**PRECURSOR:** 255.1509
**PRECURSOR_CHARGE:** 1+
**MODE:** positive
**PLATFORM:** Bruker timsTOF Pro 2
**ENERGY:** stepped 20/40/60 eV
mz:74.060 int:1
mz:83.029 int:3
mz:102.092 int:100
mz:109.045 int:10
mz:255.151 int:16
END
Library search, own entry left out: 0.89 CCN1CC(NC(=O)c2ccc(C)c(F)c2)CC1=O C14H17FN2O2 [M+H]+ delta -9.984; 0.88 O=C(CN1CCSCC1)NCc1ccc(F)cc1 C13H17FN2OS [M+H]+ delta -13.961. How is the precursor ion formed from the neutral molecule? [M+H]+. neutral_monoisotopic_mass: 254.1431. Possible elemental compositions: C15H23ClO (-0.5 ppm), C13H19FN2O2 (+2.2 ppm), C12H24ClFO2 (-5.0 ppm), C8H20ClFN6 (+5.6 ppm); 12 CHNOPSFCl formulas within 10 ppm. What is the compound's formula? C13H19FN2O2. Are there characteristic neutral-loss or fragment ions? 109.045 = fluorobenzyl. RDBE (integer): 5. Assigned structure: CCN(CCO)CC(=O)NCc1ccc(F)cc1.
